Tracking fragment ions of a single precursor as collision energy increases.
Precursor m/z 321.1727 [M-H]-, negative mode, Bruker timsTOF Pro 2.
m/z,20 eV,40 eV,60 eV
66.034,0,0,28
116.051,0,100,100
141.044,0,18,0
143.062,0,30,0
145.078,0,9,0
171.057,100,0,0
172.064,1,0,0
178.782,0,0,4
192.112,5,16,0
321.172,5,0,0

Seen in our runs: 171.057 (C10H7N2O-) tops the low-energy scan, 116.051 (C8H6N-) tops the high-energy scan.
- Annotate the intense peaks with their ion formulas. 171.057 C10H7N2O-; 143.062 C9H7N2-; 116.051 C8H6N-; 66.034 C4H4N-
- Which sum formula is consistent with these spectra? C19H22N4O
- Predicted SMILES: O=C(NCc1cc2ccccc2[nH]1)N1CCC(n2cccc2)CC1
- What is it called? N-[(1H-indol-2-yl)methyl]-4-(1H-pyrrol-1-yl)piperidine-1-carboxamide
